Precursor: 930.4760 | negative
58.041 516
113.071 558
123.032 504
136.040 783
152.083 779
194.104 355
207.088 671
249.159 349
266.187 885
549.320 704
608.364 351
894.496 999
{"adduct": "[M+Cl]-", "formula": "C47H65N11O7", "fragments": "894.496 C47H64N11O7-; 58.041 CH4N3-", "neutral_losses": "ClH (hydrogen chloride) to 894.496", "rdbe": "21", "groups": "amide, lactam, guanidine, benzene ring, indole, pyrrolidine", "smiles": "C(C1CCCCC1)C1NC(=O)C2CCCN2C(=O)C(NC(=O)C(Cc2ccccc2)NC(C)=O)CCCNC(=O)C(CCCN=C(N)N)NC(=O)C(Cc2c[nH]c3ccccc23)NC1=O", "name": "PMX-53", "instrument": "Orbitrap ID-X, MSn scans merged into one pseudo-MS2", "collision_energy": "stepped or merged NCE 20/30/40/60"}
